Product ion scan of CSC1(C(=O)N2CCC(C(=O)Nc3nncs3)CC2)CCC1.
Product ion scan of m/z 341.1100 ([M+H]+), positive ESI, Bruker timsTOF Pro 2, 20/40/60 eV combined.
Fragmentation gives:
Intense (over 30%): 101.0424, 240.1057, 341.1109 | Moderate (5 to 30%): 73.0113, 102.0124, 112.0761, 164.1077, 213.0808
